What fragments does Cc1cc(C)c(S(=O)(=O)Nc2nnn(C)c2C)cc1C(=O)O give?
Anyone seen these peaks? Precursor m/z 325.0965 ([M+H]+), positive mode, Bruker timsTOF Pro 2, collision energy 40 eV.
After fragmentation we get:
>30%: 104.0622 [C8H8+], 132.0572, 197.0271 [C9H9O3S+]
5-30%: 103.0544 [C8H7+], 112.0748, 151.0222 [C8H7OS+], 169.0315 [C8H9O2S+]
<5%: 78.0464, 79.0539, 91.0541 [C7H7+], 121.0652 [C8H9O+], 123.0263 [C7H7S+], 131.0492 [C9H7O+], 166.0095, 195.0113 [C9H7O3S+], 199.0249
CCS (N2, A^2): 169.2
